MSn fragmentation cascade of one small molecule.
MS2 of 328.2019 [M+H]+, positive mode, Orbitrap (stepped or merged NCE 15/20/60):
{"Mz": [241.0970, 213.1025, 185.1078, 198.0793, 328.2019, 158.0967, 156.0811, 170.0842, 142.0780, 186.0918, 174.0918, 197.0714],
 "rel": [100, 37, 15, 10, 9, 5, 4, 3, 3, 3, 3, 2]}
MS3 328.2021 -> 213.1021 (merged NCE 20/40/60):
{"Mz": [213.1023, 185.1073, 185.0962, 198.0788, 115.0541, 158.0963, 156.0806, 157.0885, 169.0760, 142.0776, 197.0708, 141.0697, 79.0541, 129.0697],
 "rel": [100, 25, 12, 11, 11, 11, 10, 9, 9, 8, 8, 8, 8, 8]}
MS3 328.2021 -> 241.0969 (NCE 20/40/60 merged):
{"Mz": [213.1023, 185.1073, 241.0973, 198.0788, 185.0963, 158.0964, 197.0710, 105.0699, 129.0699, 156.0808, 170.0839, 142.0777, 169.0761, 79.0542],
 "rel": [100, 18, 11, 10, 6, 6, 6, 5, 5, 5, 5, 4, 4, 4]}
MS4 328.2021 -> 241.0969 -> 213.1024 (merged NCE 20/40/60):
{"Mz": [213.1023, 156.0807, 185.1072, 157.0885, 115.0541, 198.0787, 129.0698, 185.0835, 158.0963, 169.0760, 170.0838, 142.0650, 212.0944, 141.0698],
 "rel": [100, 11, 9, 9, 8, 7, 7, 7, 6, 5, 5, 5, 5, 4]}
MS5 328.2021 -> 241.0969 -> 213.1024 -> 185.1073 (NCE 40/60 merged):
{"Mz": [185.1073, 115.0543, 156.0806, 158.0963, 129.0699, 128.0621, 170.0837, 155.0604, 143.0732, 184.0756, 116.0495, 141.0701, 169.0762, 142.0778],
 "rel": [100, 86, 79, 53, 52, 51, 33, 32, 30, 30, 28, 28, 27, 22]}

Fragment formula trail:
C19H26N3O2+ -(C6H13NO)-> C13H13N2O+
C19H26N3O2+ -(C5H13N)-> C14H13N2O2+ -(CO)-> C13H13N2O+ -(CO)-> C12H13N2+
What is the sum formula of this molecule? C19H25N3O2
What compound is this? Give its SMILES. Cc1ccc(-c2ccc(=O)n(CC(=O)NCCC(C)C)n2)cc1C
